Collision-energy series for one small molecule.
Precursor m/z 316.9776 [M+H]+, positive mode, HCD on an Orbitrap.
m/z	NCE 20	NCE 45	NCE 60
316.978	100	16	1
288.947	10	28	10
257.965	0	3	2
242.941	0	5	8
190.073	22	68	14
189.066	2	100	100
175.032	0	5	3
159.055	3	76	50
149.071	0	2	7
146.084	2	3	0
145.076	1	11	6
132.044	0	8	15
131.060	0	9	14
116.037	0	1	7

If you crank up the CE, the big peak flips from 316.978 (C10H10IN2O2+) to 189.066 (C10H9N2O2+).
Fragments: 288.947 C8H6IN2O2+, 190.073 C10H10N2O2+, 189.066 C10H9N2O2+, 159.055 C9H7N2O+, 145.076 C9H9N2+, 131.060 C8H7N2+
Formula: C10H9IN2O2
Smiles: COC(=O)c1ccc2c(I)n(C)nc2c1
